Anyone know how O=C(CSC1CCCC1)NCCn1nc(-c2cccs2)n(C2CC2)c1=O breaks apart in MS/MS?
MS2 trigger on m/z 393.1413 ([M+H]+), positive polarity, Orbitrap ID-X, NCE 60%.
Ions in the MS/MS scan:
110.0059 100 C5H4NS+
234.0696 68 C11H12N3OS+
118.0321 45 C4H8NOS+
150.0372 35
151.0324 31
67.0541 21 C5H7+
208.0540 19 C9H10N3OS+
69.0698 15 C5H9+
193.0304 13 C8H7N3OS+
115.0576 7 C6H11S+
44.0495 5 C2H6N+
123.0263 5 C7H7S+
186.0948 4 C9H16NOS+
122.0059 4
42.0339 4 C2H4N+
191.0638 3
251.0959 3 C11H15N4OS+
194.0384 3 C8H8N3OS+
81.0698 3
149.0294 3
